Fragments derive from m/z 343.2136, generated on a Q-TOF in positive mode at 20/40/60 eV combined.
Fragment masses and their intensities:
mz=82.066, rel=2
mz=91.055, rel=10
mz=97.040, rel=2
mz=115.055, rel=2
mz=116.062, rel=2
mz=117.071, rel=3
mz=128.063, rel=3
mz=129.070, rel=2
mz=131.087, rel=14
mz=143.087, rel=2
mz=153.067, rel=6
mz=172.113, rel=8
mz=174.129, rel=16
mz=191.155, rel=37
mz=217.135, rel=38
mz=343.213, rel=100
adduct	[M+H]+
neutral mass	342.2056
formula	C19H26N4O2
rdbe	9
smiles	c1cccc(C2CN(C)CC2CNC(=O)Nc2c(C)noc2CC)c1
